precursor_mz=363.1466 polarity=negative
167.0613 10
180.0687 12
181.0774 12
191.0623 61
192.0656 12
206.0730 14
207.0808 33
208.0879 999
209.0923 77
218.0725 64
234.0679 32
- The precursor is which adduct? [M-H]-
- Possible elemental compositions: C20H20N4O3 (+0.9 ppm), C13H26ClN6O2P (-1.3 ppm), C15H29ClF3O2P (-1.9 ppm); 82 CHNOPSFCl formulas within 10 ppm
- What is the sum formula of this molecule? C20H20N4O3
- Assign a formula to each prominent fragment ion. 218.0725 C14H8N3-; 208.0879 C13H10N3-; 191.0623 C13H7N2-
- Determine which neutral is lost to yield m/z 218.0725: C6H11NO3
- Assigned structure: N(C(=O)C1CC(O)CN1C(C)=O)c1ccccc1-c1nc2ccccc2[nH]1
- Which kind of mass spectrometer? Bruker timsTOF Pro 2
- CE: 60 eV
- CCS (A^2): 188.0
